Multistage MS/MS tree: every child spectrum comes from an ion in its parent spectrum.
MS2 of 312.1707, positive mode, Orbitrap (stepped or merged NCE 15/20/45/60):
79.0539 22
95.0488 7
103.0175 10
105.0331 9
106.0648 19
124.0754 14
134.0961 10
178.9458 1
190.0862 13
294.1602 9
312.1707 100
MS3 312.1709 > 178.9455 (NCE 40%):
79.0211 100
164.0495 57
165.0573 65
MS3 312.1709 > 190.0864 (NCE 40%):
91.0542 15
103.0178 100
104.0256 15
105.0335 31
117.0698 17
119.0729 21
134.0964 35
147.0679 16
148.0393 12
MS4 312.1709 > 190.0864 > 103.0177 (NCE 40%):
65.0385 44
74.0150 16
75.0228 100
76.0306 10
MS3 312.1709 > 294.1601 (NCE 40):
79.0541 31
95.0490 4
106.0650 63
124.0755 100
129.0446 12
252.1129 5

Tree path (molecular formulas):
C18H22N3O2+ -(C7H10N2)-> C11H12NO2+ -(C4H9NO)-> C7H3O+
C18H22N3O2+ -(H2O)-> C18H20N3O+
1. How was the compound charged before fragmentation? [M+H]+
2. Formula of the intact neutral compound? C18H21N3O2
3. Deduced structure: Cc1cc(C)nc(NC(=O)c2ccc(C(=O)NC(C)C)cc2)c1
